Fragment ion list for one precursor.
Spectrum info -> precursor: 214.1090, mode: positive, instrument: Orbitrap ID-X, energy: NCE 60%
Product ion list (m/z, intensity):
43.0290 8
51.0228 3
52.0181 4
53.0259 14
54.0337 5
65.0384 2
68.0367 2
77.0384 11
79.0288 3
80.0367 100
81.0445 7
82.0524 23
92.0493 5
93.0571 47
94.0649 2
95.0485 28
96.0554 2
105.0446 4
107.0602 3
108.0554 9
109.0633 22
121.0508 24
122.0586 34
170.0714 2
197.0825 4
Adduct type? [M+H]+
Predicted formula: C11H11N5
Candidate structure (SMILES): Nc1ccc(N=Nc2ccccc2)c(N)n1
Name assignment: phenazopyridine
